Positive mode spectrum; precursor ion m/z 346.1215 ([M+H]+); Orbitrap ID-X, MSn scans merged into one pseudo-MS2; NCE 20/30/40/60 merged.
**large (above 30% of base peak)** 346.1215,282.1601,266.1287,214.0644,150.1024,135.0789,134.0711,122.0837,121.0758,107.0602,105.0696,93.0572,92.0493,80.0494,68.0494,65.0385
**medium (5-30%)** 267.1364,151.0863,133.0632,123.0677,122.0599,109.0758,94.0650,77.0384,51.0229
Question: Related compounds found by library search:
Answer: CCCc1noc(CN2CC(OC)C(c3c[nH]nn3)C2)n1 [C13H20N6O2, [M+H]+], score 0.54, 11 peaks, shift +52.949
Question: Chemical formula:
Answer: C17H19N3O3S
Question: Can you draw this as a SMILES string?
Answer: N1(C)c2cc(NC(=O)C(C)c3ccccc3)ccc2N(C)S1(=O)=O
